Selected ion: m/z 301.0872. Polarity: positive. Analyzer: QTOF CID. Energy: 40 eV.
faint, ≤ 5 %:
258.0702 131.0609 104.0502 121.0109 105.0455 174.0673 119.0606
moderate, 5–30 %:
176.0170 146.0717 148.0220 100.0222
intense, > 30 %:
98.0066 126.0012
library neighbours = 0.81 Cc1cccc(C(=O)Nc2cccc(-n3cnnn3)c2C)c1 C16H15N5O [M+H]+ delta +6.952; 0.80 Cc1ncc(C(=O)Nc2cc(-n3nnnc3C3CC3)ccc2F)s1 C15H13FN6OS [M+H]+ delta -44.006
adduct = [M+H]+
candidate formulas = C13H18ClN2O2P (+1.6 ppm), C13H12N6OS (+2.0 ppm), C12H23Cl2O2P (-4.5 ppm), C15H12F4O2 (+8.6 ppm); 55 CHNOPSFCl formulas within 10 ppm
formula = C13H12N6OS
fragments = 126.0012 C5H4NOS+, 104.0502 C7H6N+, 100.0222 C4H6NS+, 98.0066 C4H4NS+
groups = amide, benzene ring, thiazole
smiles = Cc1ncc(C(=O)Nc2cccc(-n3nnnc3C)c2)s1
